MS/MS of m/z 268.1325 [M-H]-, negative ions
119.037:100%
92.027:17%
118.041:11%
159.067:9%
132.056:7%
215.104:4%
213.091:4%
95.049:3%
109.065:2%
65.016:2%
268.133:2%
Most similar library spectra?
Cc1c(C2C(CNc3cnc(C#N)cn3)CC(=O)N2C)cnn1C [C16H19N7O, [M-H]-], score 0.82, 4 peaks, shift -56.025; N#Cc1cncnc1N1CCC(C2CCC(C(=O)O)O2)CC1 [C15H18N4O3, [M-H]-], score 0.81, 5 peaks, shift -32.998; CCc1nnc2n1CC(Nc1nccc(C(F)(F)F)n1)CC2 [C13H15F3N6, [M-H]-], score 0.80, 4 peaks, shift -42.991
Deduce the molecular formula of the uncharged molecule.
C13H15N7
Predicted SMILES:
CCc1nc2n(n1)CC(Nc1nccnc1C#N)CC2
Which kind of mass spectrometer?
Bruker timsTOF Pro 2
Collision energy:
40 eV
CCS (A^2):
167.0
